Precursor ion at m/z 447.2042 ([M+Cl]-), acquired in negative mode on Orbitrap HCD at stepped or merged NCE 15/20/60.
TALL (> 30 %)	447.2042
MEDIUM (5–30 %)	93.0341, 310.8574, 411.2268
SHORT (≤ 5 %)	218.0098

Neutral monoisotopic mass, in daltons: 412.2362. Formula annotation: C24H32N2O4. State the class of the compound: Benzoic acids and derivatives. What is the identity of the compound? trans-AUCB. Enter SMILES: O=C(NC1CCC(Oc2ccc(C(=O)O)cc2)CC1)NC12CC3CC(CC(C3)C1)C2.
